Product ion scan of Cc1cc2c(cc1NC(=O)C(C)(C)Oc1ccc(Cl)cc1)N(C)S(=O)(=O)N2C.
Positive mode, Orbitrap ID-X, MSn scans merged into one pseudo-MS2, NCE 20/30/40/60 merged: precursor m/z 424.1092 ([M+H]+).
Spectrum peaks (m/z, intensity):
147.0914   13 C9H11N2+; 163.1228   8;
216.1131   39; 268.1111   32 C12H18N3O2S+;
281.0833   28 C17H14ClN2+; 296.1066   100 C13H18N3O3S+
